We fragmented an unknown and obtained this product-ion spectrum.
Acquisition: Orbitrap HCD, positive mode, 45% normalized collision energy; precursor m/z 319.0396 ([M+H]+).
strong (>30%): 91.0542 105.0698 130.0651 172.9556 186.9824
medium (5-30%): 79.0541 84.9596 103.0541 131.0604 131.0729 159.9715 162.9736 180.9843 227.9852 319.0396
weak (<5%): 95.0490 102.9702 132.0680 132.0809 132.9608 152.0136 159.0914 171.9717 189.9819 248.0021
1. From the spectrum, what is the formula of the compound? C16H12Cl2N2O
2. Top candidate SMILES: Clc1ccc(-c2nnc(CCc3ccccc3)o2)c(Cl)c1
